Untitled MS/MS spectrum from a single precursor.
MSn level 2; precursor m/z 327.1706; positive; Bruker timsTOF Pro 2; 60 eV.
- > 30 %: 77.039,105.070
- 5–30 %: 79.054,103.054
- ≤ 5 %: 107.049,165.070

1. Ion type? [M+H]+
2. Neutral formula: C19H22N2O3
3. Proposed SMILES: Cc1ccccc1CN(C)C(=O)CNC(=O)COc1ccccc1
